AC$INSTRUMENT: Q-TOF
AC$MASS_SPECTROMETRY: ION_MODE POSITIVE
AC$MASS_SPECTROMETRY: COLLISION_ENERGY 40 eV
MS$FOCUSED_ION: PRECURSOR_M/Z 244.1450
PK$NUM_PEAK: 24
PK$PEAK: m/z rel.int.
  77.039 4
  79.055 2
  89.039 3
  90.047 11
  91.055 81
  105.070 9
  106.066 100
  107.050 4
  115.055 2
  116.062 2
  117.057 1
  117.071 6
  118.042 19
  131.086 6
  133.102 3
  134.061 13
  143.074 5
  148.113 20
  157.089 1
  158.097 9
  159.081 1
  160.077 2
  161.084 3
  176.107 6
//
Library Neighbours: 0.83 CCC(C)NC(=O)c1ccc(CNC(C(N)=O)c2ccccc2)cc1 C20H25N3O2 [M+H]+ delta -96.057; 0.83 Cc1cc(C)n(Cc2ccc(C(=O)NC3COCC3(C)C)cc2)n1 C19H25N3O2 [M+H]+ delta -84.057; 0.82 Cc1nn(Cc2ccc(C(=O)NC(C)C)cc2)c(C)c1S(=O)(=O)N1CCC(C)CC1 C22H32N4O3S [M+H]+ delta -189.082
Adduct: [M+H]+
Formula: C14H17N3O
Fragments: 148.113 C10H14N+; 134.061 C8H8NO+; 106.066 C7H8N+; 91.055 C7H7+; 90.047 C7H6+
Diagnostic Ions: 91.055 = benzyl/tropylium; 77.039 = phenyl
Name: N-(propan-2-yl)-4-[(1H-pyrazol-1-yl)methyl]benzamide
Smiles: CC(C)NC(=O)c1ccc(Cn2cccn2)cc1
